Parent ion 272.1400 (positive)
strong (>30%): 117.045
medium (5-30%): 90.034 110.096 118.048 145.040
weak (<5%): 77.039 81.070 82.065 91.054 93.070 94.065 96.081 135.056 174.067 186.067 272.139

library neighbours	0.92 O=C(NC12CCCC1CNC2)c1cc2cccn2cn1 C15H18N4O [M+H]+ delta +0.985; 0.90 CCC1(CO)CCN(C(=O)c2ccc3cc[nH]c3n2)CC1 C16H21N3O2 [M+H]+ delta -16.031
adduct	[M+H]+
neutral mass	271.1321
formula	C15H17N3O2
fragments	145.040 C8H5N2O+, 117.045 C7H5N2+, 110.096 C7H12N+, 90.034 C6H4N+
groups	amide, nitrile, pyridine, piperidine
name	6-[(4aR,7aS)-octahydrofuro[3,4-b]pyridine-1-carbonyl]-2-methylpyridine-3-carbonitrile
smiles	Cc1nc(C(=O)N2CCCC3COCC32)ccc1C#N
instrument	Bruker timsTOF Pro 2
collision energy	40 eV
ccs	162.2
